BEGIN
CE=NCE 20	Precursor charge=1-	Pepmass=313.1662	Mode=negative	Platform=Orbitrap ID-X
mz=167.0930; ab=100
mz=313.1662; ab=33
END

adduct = [M-H]-
formula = C17H22N4O2
fragments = 167.0930 C7H11N4O-
smiles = Cc1nc(C2COCC2NC(=O)Cc2ccc(C)c(C)c2)n[nH]1
